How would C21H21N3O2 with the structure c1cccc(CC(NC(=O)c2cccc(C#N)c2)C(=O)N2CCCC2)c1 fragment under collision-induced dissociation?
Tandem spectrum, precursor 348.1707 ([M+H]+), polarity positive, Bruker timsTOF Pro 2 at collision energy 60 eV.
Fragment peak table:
minor, up to 5%: 75.024 / 120.045
moderate, 5 to 30%: 72.081
major, over 30%: 102.034 / 130.031
CCS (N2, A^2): 255.6
